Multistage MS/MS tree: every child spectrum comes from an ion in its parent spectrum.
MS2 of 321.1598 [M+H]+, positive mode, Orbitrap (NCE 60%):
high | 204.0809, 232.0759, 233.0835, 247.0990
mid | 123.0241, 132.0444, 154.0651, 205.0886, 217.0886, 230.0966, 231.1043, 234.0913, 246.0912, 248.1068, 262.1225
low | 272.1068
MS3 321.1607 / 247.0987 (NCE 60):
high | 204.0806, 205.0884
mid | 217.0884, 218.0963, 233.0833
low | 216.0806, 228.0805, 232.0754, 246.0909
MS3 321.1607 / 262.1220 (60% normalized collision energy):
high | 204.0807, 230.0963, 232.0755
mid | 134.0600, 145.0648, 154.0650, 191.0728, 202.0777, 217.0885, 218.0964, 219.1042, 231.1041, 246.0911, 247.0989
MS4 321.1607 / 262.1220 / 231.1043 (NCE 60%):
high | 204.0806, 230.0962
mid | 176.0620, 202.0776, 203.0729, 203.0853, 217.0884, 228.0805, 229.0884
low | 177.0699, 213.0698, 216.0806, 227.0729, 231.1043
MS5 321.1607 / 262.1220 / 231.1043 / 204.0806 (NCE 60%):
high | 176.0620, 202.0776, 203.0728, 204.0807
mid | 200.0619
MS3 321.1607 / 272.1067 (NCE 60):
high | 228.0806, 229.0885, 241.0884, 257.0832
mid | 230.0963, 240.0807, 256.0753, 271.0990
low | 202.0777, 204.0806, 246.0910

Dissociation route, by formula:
C20H21N2O2+, minus C3H8NO gives C17H13NO+
C20H21N2O2+, minus C2H5NO gives C18H16NO+, minus CH3O gives C17H13N+, minus C2H3 gives C15H10N+
C20H21N2O2+, minus CH7NO gives C19H14NO+
formula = C20H20N2O2
smiles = COc1cccc(-c2[nH]c3ccccc3c2C2CCC(=O)N2C)c1
